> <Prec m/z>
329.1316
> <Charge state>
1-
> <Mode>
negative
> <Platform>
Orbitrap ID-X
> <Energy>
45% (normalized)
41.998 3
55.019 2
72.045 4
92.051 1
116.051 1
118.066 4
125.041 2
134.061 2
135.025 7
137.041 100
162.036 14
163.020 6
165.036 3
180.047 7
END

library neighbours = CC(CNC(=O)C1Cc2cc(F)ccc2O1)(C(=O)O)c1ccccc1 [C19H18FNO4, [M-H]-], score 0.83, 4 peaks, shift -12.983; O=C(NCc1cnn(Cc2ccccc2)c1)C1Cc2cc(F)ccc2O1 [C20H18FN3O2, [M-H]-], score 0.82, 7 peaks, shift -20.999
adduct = [M-H]-
neutral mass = 330.1380
formula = C18H19FN2O3
rdbe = 10
groups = amide; alcohol; benzene ring; pyridine; aryl fluoride
smiles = O=C(NCC(CO)Cc1cccnc1)C1Cc2cc(F)ccc2O1
